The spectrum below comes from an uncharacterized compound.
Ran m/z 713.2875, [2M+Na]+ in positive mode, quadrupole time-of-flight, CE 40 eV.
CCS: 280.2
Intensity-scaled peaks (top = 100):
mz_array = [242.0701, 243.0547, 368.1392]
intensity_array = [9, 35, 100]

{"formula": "C18H20FN3O3", "smiles": "Cn1nc(C(=O)NC2(C(=O)O)CCCCC2)cc1-c1ccc(F)cc1"}
